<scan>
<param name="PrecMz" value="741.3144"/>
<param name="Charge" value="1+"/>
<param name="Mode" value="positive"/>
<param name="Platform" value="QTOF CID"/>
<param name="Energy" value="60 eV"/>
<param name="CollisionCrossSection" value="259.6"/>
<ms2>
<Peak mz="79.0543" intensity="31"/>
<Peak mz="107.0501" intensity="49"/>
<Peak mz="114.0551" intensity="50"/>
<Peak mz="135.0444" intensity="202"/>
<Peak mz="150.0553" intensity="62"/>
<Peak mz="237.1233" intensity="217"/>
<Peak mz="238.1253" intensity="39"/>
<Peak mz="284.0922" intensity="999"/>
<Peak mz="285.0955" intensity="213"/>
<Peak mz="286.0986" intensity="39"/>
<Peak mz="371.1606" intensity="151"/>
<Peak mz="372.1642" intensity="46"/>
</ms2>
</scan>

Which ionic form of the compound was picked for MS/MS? [2M+H]+. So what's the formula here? C20H22N2O5. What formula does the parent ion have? C40H45N4O10+. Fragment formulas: 371.1606 C20H23N2O5+; 284.0922 C16H14NO4+; 237.1233 C12H17N2O3+; 150.0553 C8H8NO2+; 135.0444 C8H7O2+; 114.0551 C5H8NO2+; 107.0501 C7H7O+; 79.0543 C6H7+. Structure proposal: COc1ccc(C(=O)N2CCOCC2)cc1NC(=O)C1CC1c1ccco1.
